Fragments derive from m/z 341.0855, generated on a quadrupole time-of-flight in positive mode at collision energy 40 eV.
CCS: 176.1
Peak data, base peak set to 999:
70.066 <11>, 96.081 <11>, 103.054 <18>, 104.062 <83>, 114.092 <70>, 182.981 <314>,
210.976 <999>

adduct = [M+H]+
formula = C15H21BrN2O2
smiles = Cc1cc(C(=O)NCC2CNCCCO2)c(C)cc1Br
name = 4-bromo-2,5-dimethyl-N-[(1,4-oxazepan-2-yl)methyl]benzamide
